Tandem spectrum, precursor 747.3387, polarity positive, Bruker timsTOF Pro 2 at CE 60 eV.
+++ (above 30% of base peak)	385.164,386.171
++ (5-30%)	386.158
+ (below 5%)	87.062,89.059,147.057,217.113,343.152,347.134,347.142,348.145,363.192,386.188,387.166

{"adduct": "[2M+Na]+", "formula": "C21H22N4O2", "fragments": "385.164 C21H22N4NaO2+", "smiles": "c1cccc(-n2ncc(C(=O)NC3CCc4c(OC)cccc43)c2CC)n1", "name": "5-ethyl-N-(4-methoxy-2,3-dihydro-1H-inden-1-yl)-1-(pyridin-2-yl)-1H-pyrazole-4-carboxamide"}
